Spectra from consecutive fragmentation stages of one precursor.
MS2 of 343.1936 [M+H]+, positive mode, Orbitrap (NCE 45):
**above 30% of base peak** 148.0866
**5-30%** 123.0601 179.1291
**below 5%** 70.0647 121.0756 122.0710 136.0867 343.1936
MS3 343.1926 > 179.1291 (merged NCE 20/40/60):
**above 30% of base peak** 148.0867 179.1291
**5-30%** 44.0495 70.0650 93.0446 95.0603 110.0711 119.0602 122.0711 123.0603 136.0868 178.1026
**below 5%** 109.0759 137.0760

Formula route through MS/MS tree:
C19H24FN4O+ -(C10H9FO)-> C9H15N4+
Formula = C19H23FN4O
Smiles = Cc1ccc(N2CC(N(C)C(=O)CCc3ccc(F)c(C)c3)C2)nn1
Name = 3-(4-fluoro-3-methylphenyl)-N-methyl-N-[1-(6-methylpyridazin-3-yl)azetidin-3-yl]propanamide
